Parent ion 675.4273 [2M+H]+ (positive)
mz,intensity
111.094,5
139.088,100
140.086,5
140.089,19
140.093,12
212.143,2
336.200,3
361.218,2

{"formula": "C16H27N5O3", "fragments": "139.088 C7H11N2O+", "smiles": "COCCN1C(=O)NC2CN(Cc3c(C)nn(C)c3OC)CCC21", "instrument": "Bruker timsTOF Pro 2", "collision_energy": "40 eV", "ccs": "253.3"}
